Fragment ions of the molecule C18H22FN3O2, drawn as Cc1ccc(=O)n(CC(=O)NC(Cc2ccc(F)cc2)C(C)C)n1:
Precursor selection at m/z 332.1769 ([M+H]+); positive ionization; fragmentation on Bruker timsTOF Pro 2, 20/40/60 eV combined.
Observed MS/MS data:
95.061 11 C5H7N2+
105.045 6 C6H5N2+
109.045 21 C7H6F+
123.056 100 C6H7N2O+
151.051 74 C7H7N2O2+
182.135 5 C11H17FN+
332.177 3 C18H23FN3O2+
